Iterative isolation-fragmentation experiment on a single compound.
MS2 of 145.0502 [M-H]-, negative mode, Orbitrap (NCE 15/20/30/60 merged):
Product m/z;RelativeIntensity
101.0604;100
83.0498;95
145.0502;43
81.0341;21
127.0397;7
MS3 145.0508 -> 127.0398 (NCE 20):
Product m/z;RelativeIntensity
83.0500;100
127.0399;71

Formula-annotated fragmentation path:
C6H9O4- -(H2O)-> C6H7O3-
{"formula": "C6H10O4", "np_class": "Fatty acids; Fatty Acids and Conjugates; Dicarboxylic acids", "smiles": "O=C(O)CCCCC(=O)O", "name": "adipic acid", "reported_from": "Homo sapiens, Arabidopsis thaliana"}
